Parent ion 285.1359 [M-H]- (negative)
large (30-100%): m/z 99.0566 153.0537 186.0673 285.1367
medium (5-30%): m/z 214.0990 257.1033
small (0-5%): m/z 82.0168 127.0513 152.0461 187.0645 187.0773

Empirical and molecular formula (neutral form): C15H18N4O2. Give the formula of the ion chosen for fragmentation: C15H17N4O2-. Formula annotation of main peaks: 214.0990 C12H12N3O-; 186.0673 C10H8N3O-; 153.0537 C6H7N3O2-. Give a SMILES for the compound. CCNC(=O)Cc1nc(C2(c3ccncc3)CCC2)no1. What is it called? N-ethyl-2-{3-[1-(pyridin-4-yl)cyclobutyl]-1,2,4-oxadiazol-5-yl}acetamide. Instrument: Bruker timsTOF Pro 2. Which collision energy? 20 eV. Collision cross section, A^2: 171.5.
